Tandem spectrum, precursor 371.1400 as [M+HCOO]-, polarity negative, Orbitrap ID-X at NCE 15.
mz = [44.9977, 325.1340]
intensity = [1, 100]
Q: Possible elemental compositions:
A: C14H22N4O3S (+1.6 ppm), C12H24FN2O5P (+3.4 ppm), C11H21ClF2N6O (-4.7 ppm), C11H20F2N4O5 (+5.0 ppm); 23 CHNOPSFCl formulas within 5 ppm
Q: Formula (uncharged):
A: C14H22N4O3S
Q: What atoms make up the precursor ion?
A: C15H23N4O5S-
Q: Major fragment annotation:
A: 325.1340 C14H21N4O3S-
Q: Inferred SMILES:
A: CCc1ncncc1C(=O)NC1CCN(S(=O)(=O)CC)CC1
